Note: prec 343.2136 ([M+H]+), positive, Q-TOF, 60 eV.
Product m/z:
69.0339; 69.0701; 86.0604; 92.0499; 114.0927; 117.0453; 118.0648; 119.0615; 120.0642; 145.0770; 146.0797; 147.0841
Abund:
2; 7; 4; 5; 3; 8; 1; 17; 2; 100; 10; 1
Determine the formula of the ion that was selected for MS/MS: C19H27N4O2+. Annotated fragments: 145.0770 C9H9N2+; 119.0615 C7H7N2+; 117.0453 C7H5N2+. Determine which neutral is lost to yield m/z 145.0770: C10H18N2O2. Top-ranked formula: C19H26N4O2. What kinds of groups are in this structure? amide, pyridine, imidazole. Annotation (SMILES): Cc1cccc2nc(CNC(=O)CC(C)NC(=O)C3CCCC3)cn12. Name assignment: 3-(cyclopentylformamido)-N-({5-methylimidazo[1,2-a]pyridin-2-yl}methyl)butanamide.
